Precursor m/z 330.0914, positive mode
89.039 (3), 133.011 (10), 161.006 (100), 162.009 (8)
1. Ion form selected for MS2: [M+H]+
2. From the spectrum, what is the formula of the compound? C16H15N3O3S
3. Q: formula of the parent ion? C16H16N3O3S+
4. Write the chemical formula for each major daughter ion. 161.006 C9H5OS+, 133.011 C8H5S+
5. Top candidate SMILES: Cc1nnc(C2COCCN2C(=O)c2csc3ccccc23)o1
6. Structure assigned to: 4-(1-benzothiophene-3-carbonyl)-3-(5-methyl-1,3,4-oxadiazol-2-yl)morpholine
7. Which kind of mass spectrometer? Bruker timsTOF Pro 2
8. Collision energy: 40 eV
9. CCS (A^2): 174.0
